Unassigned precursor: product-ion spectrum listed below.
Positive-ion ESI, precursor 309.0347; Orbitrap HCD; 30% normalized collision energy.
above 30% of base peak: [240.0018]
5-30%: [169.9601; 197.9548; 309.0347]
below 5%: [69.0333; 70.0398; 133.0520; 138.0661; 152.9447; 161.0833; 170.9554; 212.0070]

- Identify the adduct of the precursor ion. [M+H]+
- Which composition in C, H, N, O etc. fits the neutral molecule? C12H13BrN4O
- Deduced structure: CC(Cn1cncn1)C(=O)Nc1ccc(Br)cc1
